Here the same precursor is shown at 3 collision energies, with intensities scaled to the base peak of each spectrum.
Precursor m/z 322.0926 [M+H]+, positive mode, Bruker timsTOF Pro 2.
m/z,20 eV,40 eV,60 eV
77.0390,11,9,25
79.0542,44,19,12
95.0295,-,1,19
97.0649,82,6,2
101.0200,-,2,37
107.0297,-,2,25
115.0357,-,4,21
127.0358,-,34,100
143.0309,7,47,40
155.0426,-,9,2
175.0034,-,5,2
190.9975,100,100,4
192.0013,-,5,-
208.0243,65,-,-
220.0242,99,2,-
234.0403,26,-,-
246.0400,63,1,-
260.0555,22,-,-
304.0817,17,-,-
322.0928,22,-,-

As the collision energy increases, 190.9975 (C7H5F2O2S+) gives way to 127.0358 (C7H5F2+) as the dominant ion.
Question: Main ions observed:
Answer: 304.0817 C13H16F2NO3S+, 260.0555 C11H12F2NO2S+, 246.0400 C10H10F2NO2S+, 234.0403 C9H10F2NO2S+, 220.0242 C8H8F2NO2S+, 208.0243 C7H8F2NO2S+, 190.9975 C7H5F2O2S+, 127.0358 C7H5F2+
Question: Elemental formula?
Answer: C13H17F2NO4S
Question: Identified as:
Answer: 2,6-difluoro-N-{[(2R,5S)-5-(hydroxymethyl)oxolan-2-yl]methyl}-4-methylbenzene-1-sulfonamide
Question: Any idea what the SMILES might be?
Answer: Cc1cc(F)c(S(=O)(=O)NCC2CCC(CO)O2)c(F)c1
